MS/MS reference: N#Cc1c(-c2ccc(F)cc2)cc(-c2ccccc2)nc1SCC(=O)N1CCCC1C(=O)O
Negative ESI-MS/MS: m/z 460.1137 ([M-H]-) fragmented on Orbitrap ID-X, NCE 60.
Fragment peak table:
- intense [> 30 %]: 57.975 / 305.053
- moderate [5–30 %]: 114.055 / 317.053
